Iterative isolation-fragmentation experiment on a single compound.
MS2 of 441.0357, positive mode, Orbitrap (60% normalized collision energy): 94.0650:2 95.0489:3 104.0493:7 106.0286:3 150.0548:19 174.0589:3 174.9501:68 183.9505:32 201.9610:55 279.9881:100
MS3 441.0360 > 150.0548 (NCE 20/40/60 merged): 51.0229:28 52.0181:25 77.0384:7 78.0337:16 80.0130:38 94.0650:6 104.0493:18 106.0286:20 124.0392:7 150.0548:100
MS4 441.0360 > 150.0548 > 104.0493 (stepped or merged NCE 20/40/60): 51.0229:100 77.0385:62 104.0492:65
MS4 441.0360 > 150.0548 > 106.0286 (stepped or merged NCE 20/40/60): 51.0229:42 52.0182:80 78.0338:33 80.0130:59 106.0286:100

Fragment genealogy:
C20H15BrFN4O2+ -(C12H7BrFN3)-> C8H8NO2+ -(CH2O2)-> C7H6N+
C20H15BrFN4O2+ -(C12H7BrFN3)-> C8H8NO2+ -(C2H4O)-> C6H4NO+
Q: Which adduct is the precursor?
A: [M+H]+
Q: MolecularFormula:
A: C20H14BrFN4O2
Q: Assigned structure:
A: Fc1ccc(-c2nc3cnc(Br)cn3c2Nc2ccc3c(c2)OCCO3)cc1
